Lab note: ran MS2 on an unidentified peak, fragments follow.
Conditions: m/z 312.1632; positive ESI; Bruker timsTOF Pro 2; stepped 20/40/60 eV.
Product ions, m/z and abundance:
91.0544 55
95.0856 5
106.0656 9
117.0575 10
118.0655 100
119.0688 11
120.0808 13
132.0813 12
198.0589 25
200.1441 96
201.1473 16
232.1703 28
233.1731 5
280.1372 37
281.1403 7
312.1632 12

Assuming [M+H]+, subtracting the adduct gives 312.1632 - 1.0073 = 311.1559 Da for the neutral.
How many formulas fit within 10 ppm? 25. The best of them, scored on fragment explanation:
C14H19F2N5O +0.5 ppm, 84%
C16H25NO3S +1.3 ppm, 91%
C16H23ClFN3 -1.7 ppm, 70%
C17H18FN5 +4.2 ppm, 76%
C16H22FNO4 +8.5 ppm, 76%
Preferred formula C16H25NO3S -- +1.3 ppm, RDBE 5, strongest fragment support.
Working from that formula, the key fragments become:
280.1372 C15H22NO2S+, loss of methanol (CH4O)
232.1703 C15H22NO+, loss of CH4O2S
200.1441 C14H18N+, loss of C2H8O3S
198.0589 C9H12NO2S+, loss of C7H14O
120.0808 C8H10N+, loss of C8H16O3S
118.0655 C8H8N+, loss of C8H18O3S
91.0544 C7H7+, loss of C9H19NO3S; benzyl/tropylium
Suggested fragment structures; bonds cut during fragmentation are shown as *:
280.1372 *C(CNc1ccccc1CS(C)(=O)=O)C1CCCC1
232.1703 *Cc1ccccc1NCC(OC)C1CCCC1
200.1441 *Cc1ccccc1NCC(*)C1CCCC1
198.0589 *CNc1ccccc1CS(C)(=O)=O
The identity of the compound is COC(CNc1ccccc1CS(C)(=O)=O)C1CCCC1, formula C16H25NO3S.
Isomers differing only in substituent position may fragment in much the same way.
